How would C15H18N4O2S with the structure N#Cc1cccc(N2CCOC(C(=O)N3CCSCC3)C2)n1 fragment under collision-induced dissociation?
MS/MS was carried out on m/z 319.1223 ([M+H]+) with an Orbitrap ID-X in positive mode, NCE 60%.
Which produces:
#M/Z I(rel)
68.049 7
104.053 7
121.040 8
132.056 100
144.056 18
146.071 8
159.079 8
160.051 6
160.087 58
170.071 27
188.082 64
